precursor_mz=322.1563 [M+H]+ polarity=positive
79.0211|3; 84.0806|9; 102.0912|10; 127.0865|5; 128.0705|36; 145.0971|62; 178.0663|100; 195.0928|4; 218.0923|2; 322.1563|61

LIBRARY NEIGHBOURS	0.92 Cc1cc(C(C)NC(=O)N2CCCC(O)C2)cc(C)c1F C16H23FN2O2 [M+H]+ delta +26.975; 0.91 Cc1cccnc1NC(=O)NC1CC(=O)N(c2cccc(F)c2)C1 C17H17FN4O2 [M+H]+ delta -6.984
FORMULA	C16H20FN3O3
PRECURSOR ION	C16H21FN3O3+
FRAGMENTS	178.0663 C10H9FNO+; 145.0971 C6H13N2O2+; 128.0705 C6H10NO2+; 102.0912 C5H12NO+; 84.0806 C5H10N+
SMILES	O=C(NC1CC(=O)N(c2cccc(F)c2)C1)N1CCC(O)CC1
INSTRUMENT	Orbitrap ID-X
COLLISION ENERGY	NCE 20
